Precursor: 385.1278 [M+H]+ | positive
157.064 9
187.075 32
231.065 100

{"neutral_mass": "384.1209", "candidate_formulas": "C9H20F4N6O4S (+0.6 ppm), C21H20O7 (-1.0 ppm), C17H16F4N4O2 (-1.1 ppm), C10H16F4N10S (-2.9 ppm), C19H26Cl2N2S (+3.0 ppm); 74 CHNOPSFCl formulas within 5 ppm", "formula": "C21H20O7", "precursor_ion": "C21H21O7+", "fragments": "231.065 C13H11O4+, 187.075 C12H11O2+, 157.064 C11H9O+", "rdbe": "12", "class": "Lignan lactones", "name": "4'-Demethyldeoxypodophyllotoxin", "smiles": "C1Oc2cc3c(cc2O1)C(c1cc(OC)c(O)c(OC)c1)C1C(=O)OCC1C3", "instrument": "Orbitrap ID-X", "collision_energy": "20% (normalized)"}
